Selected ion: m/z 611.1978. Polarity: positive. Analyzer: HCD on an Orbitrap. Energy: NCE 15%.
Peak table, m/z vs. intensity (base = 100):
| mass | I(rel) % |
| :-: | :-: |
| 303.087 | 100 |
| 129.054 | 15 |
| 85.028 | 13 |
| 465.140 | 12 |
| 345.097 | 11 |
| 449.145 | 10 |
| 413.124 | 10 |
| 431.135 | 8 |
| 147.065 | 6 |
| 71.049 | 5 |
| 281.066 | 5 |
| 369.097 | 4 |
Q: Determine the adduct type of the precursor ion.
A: [M+H]+
Q: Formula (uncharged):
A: C28H34O15
Q: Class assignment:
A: Phenylpropanoids and polyketides > Flavonoids > Flavonoid glycosides
Q: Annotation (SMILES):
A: COc1ccc(C2CC(=O)c3c(O)cc(OC4OC(COC5OC(C)C(O)C(O)C5O)C(O)C(O)C4O)cc3O2)cc1O
Q: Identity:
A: hesperidin
Q: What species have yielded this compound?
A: Citrus reticulata, Citrus deliciosa and others
